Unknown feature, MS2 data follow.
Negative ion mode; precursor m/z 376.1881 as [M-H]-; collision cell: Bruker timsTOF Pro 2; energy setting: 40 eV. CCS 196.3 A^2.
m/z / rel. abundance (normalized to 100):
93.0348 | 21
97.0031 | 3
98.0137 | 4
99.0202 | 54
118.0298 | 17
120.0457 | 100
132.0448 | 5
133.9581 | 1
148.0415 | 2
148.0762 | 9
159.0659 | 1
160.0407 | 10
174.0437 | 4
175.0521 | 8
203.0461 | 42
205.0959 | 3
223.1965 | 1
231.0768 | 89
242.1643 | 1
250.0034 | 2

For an [M-H]- ion, the uncharged species has mass 376.1881 + 1.0073 = 377.1954 Da.
Formula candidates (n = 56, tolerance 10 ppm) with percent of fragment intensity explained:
C19H27N3O5 +0.8 ppm, 99%
C17H24FN7O2 -5.8 ppm, 99%
C18H30F2NO3P +5.9 ppm, 97%
C18H28N5O2P -7.1 ppm, 99%
Equal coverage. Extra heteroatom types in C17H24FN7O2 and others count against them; C19H27N3O5 stands (+0.8 ppm, RDBE 8).
Fragment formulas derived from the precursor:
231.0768 C12H11N2O3-, loss of C7H15NO2
203.0461 C10H7N2O3-, loss of C9H19NO2
120.0457 C7H6NO-, loss of C12H20N2O4
99.0202 C3H3N2O2-, loss of C16H23NO3
93.0348 C6H5O-, loss of C13H21N3O4
Q: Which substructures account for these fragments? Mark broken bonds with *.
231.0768 *C(=O)NCC(=O)NC1CCOc2ccccc21
99.0202 *NC(=O)CNC(*)=O
93.0348 *Oc1ccccc1*
Matched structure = N-(3,4-dihydro-2H-1-benzopyran-4-yl)-2-{[2-(ethoxymethyl)morpholine-4-carbonyl]amino}acetamide, C19H27N3O5, C1(COCC)CN(C(=O)NCC(=O)NC2CCOc3ccccc32)CCO1
